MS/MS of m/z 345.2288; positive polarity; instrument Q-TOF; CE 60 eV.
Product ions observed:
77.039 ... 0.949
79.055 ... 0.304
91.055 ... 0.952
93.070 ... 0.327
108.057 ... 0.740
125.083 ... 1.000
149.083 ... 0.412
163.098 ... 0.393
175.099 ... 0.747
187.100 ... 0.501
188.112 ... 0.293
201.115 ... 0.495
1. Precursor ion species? [M+H]+
2. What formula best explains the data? C19H28N4O2
3. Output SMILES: Cc1cnc(NC2CCOC2C2CC2)nc1NC1CCOC1C1CC1
